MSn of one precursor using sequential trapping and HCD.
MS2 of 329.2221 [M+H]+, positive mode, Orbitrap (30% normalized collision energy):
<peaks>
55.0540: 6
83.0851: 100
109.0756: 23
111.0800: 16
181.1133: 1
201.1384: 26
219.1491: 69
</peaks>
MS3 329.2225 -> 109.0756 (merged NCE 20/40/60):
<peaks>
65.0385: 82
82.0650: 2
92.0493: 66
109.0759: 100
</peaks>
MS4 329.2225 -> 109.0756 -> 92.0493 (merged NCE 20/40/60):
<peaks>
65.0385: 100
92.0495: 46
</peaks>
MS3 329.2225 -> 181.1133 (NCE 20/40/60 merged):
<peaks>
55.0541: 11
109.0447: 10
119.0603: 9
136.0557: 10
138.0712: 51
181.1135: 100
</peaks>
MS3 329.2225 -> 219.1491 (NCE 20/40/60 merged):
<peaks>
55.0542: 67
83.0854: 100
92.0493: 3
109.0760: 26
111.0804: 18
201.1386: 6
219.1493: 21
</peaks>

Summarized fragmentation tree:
C20H29N2O2+ -(C14H20O2)-> C6H9N2+ -(H3N)-> C6H6N+
C20H29N2O2+ -(C7H10O)-> C13H19N2O+
Based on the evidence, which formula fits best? C20H28N2O2
Structure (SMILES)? O=C(Nc1ccccc1NC(=O)C1CCCCC1)C1CCCCC1
